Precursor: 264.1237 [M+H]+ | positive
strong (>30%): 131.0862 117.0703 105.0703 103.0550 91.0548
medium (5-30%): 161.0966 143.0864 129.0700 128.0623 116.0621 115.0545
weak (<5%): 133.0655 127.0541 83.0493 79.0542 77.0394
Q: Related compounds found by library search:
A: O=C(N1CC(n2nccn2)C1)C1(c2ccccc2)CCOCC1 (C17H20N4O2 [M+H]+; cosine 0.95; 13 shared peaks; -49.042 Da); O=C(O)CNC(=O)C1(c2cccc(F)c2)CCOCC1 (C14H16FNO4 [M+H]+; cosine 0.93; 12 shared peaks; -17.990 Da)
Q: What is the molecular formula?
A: C14H17NO4
Q: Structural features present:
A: carboxylic acid; amide; benzene ring
Q: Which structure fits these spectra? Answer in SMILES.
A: O=C(O)CNC(=O)C1(c2ccccc2)CCOCC1
Q: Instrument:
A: Bruker timsTOF Pro 2
Q: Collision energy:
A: 40 eV
Q: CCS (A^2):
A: 154.0
